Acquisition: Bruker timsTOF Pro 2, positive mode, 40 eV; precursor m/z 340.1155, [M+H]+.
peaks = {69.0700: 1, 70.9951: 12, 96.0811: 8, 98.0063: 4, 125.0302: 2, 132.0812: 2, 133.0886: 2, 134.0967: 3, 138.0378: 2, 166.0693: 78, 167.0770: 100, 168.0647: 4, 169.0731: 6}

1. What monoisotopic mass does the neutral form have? 339.1075
2. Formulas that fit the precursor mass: C11H18FN3O8 (+1.3 ppm), C15H21N3O2S2 (+2.1 ppm), C15H16ClF2N5 (+5.9 ppm), C11H21ClF3NO5 (+6.5 ppm), C23H14FNO (+6.7 ppm); 71 CHNOPSFCl formulas within 10 ppm
3. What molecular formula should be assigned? C15H21N3O2S2
4. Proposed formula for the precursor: C15H22N3O2S2+
5. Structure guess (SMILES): CC(C)c1noc(CS(=O)Cc2csc(C3CCCC3)n2)n1
